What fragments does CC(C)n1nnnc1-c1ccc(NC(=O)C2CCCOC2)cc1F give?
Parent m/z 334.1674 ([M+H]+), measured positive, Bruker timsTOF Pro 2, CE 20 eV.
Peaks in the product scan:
STRONG, above 30% of base peak at m/z 180.069 [C7H7FN5+], 292.120 [C13H15FN5O2+], 334.168 [C16H21FN5O2+].
MEDIUM, 5-30% at m/z 113.060 [C6H9O2+], 249.104, 264.114.
WEAK, below 5% at m/z 85.065 [C5H9O+].
